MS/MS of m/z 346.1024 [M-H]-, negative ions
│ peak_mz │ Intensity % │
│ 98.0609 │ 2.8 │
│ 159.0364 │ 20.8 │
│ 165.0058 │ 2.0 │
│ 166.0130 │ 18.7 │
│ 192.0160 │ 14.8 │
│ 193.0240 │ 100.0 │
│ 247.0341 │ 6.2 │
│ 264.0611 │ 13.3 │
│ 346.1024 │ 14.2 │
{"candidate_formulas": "C16H20ClF2NO3 (-0.9 ppm), C17H18FN3O2S (-2.0 ppm), C16H23ClFNO2S (-7.3 ppm); 79 CHNOPSFCl formulas within 10 ppm", "formula": "C17H18FN3O2S", "rdbe": "10", "smiles": "CC1CC1C(=O)NCCC(=O)Nc1scnc1-c1ccc(F)cc1", "instrument": "Bruker timsTOF Pro 2", "collision_energy": "40 eV", "ccs": "180.2"}
